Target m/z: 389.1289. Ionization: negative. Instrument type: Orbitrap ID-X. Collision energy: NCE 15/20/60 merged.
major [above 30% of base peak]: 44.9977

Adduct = [M+HCOO]-
Formula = C17H20N4O2S
Smiles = c1cncc(-c2nc3c(c(N4CCC(S(C)(=O)=O)C4)n2)CCC3)c1
